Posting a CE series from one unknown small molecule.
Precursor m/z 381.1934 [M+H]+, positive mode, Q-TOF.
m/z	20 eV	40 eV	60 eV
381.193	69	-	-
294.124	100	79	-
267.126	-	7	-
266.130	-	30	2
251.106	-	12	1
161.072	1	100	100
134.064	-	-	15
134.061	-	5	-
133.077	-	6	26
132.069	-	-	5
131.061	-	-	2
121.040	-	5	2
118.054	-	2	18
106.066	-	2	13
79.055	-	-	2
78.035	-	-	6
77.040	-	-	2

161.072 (C9H9N2O+) becomes the base peak at high energy, while 294.124 (C17H16N3O2+) holds that role at low energy.
Identify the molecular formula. C21H24N4O3. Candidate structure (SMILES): Cc1ccc(NC(=O)c2ccc(NC3CC3)nc2)cc1C(=O)N1CCOCC1.
